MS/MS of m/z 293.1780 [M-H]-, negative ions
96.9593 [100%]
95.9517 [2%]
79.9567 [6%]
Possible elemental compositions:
C15H31FS2 (+0.5 ppm), C18H22N4 (+2.8 ppm), C14H27FO5 (+3.5 ppm), C14H30O4S (-4.1 ppm); 8 CHNOPSFCl formulas within 5 ppm
Molecular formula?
C14H30O4S
Q: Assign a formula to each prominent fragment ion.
79.9567 O3S-
Characteristic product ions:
79.9567 = SO3 radical anion
Which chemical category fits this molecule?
Organic acids and derivatives > Organic sulfuric acids and derivatives > Sulfuric acid esters
Translate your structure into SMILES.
CCCCCCCCCCCCCCOS(=O)(=O)O
What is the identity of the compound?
myristyl sulfate
Instrument:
Orbitrap ID-X
CE:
NCE 60
